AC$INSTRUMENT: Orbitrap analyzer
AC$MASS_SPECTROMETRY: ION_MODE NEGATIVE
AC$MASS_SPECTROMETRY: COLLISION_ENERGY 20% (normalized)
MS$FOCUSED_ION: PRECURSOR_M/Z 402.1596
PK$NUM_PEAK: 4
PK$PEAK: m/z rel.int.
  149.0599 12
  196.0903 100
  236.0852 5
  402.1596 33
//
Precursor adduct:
[M-H]-
Formulas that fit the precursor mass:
C14H25F4N5O2S (+0.9 ppm), C16H31F2NO4S2 (+1.5 ppm), C20H26N3O4P (+1.9 ppm), C19H25N5O3S (-2.3 ppm), C17H24F3N5OS (+3.7 ppm); 55 CHNOPSFCl formulas within 5 ppm
From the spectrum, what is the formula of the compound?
C19H25N5O3S
Peak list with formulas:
236.0852 C11H14N3OS-
Structure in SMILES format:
COc1ccc(C(=O)NNC(=O)CSc2nnc(C3CCCCC3)n2C)cc1
